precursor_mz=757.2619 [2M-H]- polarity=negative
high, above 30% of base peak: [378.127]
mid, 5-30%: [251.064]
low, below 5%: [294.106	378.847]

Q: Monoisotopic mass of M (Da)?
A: 379.1344
Q: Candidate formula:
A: C18H19F2N3O4
Q: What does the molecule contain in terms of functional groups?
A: carboxylic acid, amide, benzene ring, morpholine, pyrazole, aryl fluoride
Q: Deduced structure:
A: Cc1nn(-c2ccc(F)cc2F)c(C)c1C(=O)N1CCOC(CC(=O)O)C1
Q: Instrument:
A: Bruker timsTOF Pro 2
Q: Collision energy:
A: 40 eV
Q: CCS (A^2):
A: 258.9
